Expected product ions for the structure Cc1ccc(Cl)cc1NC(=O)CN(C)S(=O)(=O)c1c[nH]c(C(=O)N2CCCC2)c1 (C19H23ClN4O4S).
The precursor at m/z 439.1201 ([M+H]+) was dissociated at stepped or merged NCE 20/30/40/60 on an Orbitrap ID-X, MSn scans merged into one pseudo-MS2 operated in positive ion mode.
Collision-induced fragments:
+++, above 30% of base peak at m/z 227.0484 [C9H11N2O3S+] / 179.0814 / 70.0649 [C4H8N+] / 270.0909 [C11H16N3O3S+].
++, 5-30% at m/z 245.0590 / 66.0337 [C4H4N+] / 163.0863 [C9H11N2O+] / 44.0492 [C2H6N+] / 72.0805 [C4H10N+] / 53.0021 [C3HO+] / 55.0541 [C4H7+] / 108.0804 [C7H10N+].
